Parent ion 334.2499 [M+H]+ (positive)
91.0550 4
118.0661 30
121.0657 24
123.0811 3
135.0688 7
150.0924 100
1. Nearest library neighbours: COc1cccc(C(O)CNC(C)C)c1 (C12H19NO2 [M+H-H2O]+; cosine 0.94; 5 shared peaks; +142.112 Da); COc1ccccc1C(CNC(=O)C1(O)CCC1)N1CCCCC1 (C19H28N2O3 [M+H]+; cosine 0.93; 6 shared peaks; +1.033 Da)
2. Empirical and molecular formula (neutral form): C19H31N3O2
3. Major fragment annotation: 150.0924 C9H12NO+; 121.0657 C8H9O+; 118.0661 C8H8N+
4. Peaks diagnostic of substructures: 91.0550 = benzyl/tropylium
5. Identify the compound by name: 3-cyclopentyl-1-[2-(diethylamino)-2-(3-methoxyphenyl)ethyl]urea
6. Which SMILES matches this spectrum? CCN(CC)C(CNC(=O)NC1CCCC1)c1cccc(OC)c1
7. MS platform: Bruker timsTOF Pro 2
8. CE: 40 eV
9. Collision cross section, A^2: 185.4
